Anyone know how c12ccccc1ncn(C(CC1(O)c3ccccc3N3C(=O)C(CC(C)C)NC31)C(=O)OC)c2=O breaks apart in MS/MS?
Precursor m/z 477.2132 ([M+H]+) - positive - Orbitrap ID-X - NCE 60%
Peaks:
mass/charge & I(rel) [%] \\
86.0960 & 12 \\
92.0491 & 8 \\
120.0442 & 32 \\
130.0650 & 100 \\
132.0444 & 9 \\
147.0554 & 69 \\
155.0603 & 7 \\
156.0682 & 57 \\
158.0601 & 39 \\
169.0764 & 62 \\
171.0555 & 13 \\
183.0921 & 31 \\
199.0507 & 10 \\
225.1399 & 6 \\
285.1618 & 11 \\
286.0999 & 6 \\
